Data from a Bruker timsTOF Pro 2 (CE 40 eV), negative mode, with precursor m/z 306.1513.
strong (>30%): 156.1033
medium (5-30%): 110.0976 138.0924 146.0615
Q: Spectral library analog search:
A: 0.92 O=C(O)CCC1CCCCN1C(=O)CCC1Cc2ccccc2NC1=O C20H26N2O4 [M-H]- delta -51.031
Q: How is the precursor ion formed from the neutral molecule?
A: [M-H]-
Q: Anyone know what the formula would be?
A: C17H22FNO3
Q: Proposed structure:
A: C1CCCC(CCC(=O)O)N1C(=O)C(C)c1ccccc1F
